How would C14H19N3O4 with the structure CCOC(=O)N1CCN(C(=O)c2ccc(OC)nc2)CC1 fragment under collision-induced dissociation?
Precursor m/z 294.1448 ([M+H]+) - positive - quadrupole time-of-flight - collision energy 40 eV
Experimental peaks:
80.050 2 C5H6N+
93.021 2 C5H3NO+
95.013 18 C5H3O2+
106.029 3 C6H4NO+
108.045 20 C6H6NO+
136.040 100 C7H6NO2+
138.056 21 C7H8NO2+
222.124 10 C11H16N3O2+
Ion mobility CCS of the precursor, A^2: 171.1
